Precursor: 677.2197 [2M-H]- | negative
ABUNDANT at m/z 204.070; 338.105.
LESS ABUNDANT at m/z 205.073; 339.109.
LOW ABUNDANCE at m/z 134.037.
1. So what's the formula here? C16H21NO5S
2. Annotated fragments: 204.070 C8H14NO3S-; 134.037 C8H6O2-
3. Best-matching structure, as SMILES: O=C(O)c1cccc(CS(=O)(=O)N2CCOC3CCCCC32)c1
4. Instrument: Bruker timsTOF Pro 2
5. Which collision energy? 60 eV
6. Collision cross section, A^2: 255.1
